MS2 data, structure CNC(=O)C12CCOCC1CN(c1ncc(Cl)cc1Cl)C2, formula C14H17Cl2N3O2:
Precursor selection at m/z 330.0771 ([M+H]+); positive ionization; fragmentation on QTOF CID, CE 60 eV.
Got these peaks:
mz = np.array([79.055,109.980,111.995,139.007,145.957,174.983,178.030,200.999,211.991,212.999,224.999,227.015])
I = np.array([8,7,10,8,40,100,8,9,7,17,13,10])
assignment = ["C6H7+","C5HClN+","C5H3ClN+","","C5H2Cl2N+","C6H5Cl2N2+","","C8H7Cl2N2+","","C9H7Cl2N2+","C10H7Cl2N2+","C10H9Cl2N2+"]
Collision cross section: 169.5
